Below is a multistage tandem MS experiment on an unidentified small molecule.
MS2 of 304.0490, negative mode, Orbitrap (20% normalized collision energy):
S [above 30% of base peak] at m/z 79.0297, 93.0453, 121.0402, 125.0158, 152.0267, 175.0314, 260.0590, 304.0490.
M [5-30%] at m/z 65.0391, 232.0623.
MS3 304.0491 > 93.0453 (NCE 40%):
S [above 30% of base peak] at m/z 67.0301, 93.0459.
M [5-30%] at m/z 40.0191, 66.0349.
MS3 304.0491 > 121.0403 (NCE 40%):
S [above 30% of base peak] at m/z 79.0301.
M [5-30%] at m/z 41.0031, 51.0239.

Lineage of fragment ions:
C14H11ClN3O3- -(C8H6ClNO2)-> C6H5N2O-
- Selected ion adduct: [M-H]-
- Neutral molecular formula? C14H12ClN3O3
- Deduced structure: O=C(O)CN(Cc1ccc(Cl)cc1)C(=O)c1ccnnc1
